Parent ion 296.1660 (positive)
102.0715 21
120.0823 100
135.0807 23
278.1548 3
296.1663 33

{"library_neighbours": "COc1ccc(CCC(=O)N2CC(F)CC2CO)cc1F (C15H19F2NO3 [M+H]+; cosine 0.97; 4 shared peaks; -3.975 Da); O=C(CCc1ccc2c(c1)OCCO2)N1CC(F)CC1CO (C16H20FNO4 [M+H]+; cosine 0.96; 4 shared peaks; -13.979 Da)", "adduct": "[M+H]+", "neutral_mass": "295.1584", "candidate_formulas": "C16H22FNO3 (+1.2 ppm), C11H26ClN5S (-3.5 ppm), C10H23FN5O2P (+4.7 ppm), C14H19F2N5 (-7.2 ppm), C14H21F4NO (+9.5 ppm); 17 CHNOPSFCl formulas within 10 ppm", "formula": "C16H22FNO3", "groups": "amide, alcohol, benzene ring, pyrrolidine", "smiles": "CCOc1ccc(CCC(=O)N2CC(F)CC2CO)cc1", "name": "3-(4-ethoxyphenyl)-1-[(2S,4S)-4-fluoro-2-(hydroxymethyl)pyrrolidin-1-yl]propan-1-one", "instrument": "Bruker timsTOF Pro 2", "collision_energy": "20 eV", "ccs": "165.5"}
